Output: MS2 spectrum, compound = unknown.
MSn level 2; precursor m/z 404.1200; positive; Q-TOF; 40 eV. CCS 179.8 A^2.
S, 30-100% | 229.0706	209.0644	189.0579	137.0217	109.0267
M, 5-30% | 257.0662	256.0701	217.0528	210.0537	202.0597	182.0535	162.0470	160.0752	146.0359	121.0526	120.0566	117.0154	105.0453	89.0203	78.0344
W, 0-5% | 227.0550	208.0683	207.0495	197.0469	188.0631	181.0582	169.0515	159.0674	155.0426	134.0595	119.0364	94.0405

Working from [M+H]+: M = 404.1200 - 1.0073 = 403.1127 Da.
Within 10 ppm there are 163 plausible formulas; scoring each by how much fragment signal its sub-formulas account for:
C13H13F4N9O2 -0.3 ppm, 100%
C18H16ClF2N7 +0.9 ppm, 100%
C16H12F3N9O +2.6 ppm, 100%
Coverage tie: C16H12F3N9O and C13H13F4N9O2. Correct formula C16H12F3N9O, mass error +2.6 ppm, RDBE 14.
Major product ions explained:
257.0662 C10H8F3N4O+, loss of C6H5N5
256.0701 C11H9F3N3O+, loss of C5H4N6
229.0706 C9H8F3N4+, loss of C7H5N5O
146.0359 C7H4N3O+, loss of C9H9F3N6
109.0267 C4H4F3+, loss of C12H9N9O
Annotated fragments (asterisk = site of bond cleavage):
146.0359 *c1nc(-c2ccccn2)no1
Our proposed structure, FC(F)(F)C1(c2nc(-c3ccccn3)no2)CCN(c2nccn3nnnc23)C1, matches the formula C16H12F3N9O.
Isomeric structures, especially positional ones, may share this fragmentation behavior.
